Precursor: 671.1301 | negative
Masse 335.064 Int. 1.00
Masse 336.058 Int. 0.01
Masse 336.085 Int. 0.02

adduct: [2M-H]-
formula: C16H17ClN2O2S
rdbe: 9
instrument: Bruker timsTOF Pro 2
collision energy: 20 eV
ccs: 255.6
